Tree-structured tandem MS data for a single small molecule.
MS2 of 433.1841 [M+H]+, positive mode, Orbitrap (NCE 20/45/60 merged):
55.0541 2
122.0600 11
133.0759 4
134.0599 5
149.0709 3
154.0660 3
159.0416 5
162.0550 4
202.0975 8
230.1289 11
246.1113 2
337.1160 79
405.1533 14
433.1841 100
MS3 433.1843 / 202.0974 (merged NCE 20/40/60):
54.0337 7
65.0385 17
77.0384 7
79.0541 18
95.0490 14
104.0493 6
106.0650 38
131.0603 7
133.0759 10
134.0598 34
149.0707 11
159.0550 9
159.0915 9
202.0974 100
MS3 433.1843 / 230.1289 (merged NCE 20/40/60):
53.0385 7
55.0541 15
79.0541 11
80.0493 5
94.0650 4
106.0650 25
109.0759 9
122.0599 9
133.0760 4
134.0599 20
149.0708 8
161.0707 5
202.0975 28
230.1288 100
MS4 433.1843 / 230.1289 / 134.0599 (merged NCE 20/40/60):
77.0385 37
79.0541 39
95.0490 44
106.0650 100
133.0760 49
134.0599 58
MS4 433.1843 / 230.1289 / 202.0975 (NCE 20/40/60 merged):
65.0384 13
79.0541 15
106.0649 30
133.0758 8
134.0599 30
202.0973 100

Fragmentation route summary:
C22H24F3N4O2+, minus C11H12F3NO gives C11H12N3O+
C22H24F3N4O2+, minus C9H8F3NO gives C13H16N3O+, minus C5H8N2 gives C8H8NO+
C22H24F3N4O2+, minus C9H8F3NO gives C13H16N3O+, minus C2H4 gives C11H12N3O+
1. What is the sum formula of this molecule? C22H23F3N4O2
2. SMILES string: Cc1cc(-c2nnc(C3CCC3)o2)c(C)n1CC(=O)NCc1ccccc1C(F)(F)F
